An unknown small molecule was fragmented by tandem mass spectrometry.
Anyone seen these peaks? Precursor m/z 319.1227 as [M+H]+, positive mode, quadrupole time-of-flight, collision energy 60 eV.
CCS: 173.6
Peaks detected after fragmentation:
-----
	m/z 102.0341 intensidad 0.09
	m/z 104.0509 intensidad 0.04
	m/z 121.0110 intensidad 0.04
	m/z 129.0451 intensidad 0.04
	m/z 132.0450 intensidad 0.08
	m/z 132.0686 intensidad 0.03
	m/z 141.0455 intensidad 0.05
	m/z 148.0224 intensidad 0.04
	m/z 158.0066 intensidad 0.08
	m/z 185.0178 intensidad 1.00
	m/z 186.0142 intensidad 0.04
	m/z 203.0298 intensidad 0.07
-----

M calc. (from [M+H]+): 319.1227 - 1.0073 = 318.1154 Da
The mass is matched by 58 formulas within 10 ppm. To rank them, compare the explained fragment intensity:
C15H18N4O2S +1.2 ppm, 93%
C12H16F2N4O4 +4.6 ppm, 85%
C9H17F3N4O5 +1.0 ppm, 80%
C13H20FN2O4P +3.0 ppm, 77%
On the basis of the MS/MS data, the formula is C15H18N4O2S (+1.2 ppm; 9 rings and double bonds).
Which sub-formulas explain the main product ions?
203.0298 C10H7N2OS+, loss of C5H12N2O
186.0142 C9H4N3S+, loss of C6H15NO2
185.0178 C10H5N2S+, loss of C5H14N2O2
158.0066 C9H4NS+, loss of C6H15N3O2
Annotated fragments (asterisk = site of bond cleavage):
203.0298 *C(=O)Nc1csnc1-c1ccccc1
158.0066 *c1csnc1-c1ccccc1
Structure: CC(C)C(NC(=O)Nc1csnc1-c1ccccc1)C(N)=O (C15H18N4O2S).
